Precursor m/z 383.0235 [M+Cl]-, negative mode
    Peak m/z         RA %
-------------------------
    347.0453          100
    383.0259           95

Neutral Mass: 348.0545
Candidate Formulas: C16H14Cl2N4O (-1.1 ppm), C20H10F2N2S (+2.4 ppm), C9H18FN2O7PS (-4.4 ppm); 67 CHNOPSFCl formulas within 5 ppm
Formula: C16H14Cl2N4O
Precursor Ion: C16H14Cl3N4O-
Smiles: Clc1ccc(OCc2ccccc2Cl)c(CNc2ncn[nH]2)c1
Instrument: Orbitrap ID-X
Collision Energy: merged NCE 15/20/60
